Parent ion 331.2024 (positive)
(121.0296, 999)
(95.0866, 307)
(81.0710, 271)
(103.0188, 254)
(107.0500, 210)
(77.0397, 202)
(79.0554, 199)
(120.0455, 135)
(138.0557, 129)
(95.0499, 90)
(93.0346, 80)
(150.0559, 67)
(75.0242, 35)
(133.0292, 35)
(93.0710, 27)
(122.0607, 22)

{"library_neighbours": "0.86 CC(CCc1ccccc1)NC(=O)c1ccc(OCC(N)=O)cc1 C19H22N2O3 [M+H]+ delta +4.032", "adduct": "[M+H]+", "candidate_formulas": "C19H26N2O3 (+2.4 ppm), C9H24F2N8O3 (+3.6 ppm), C14H27ClN6O (+5.0 ppm), C19H26F4 (-5.9 ppm), C16H30N2O3S (-7.8 ppm); 26 CHNOPSFCl formulas within 10 ppm", "formula": "C19H26N2O3", "smiles": "NC(=O)COc1ccc(C(=O)NC2CCC3CCCCC3C2)cc1", "instrument": "Bruker timsTOF Pro 2", "collision_energy": "60 eV", "ccs": "192.2"}
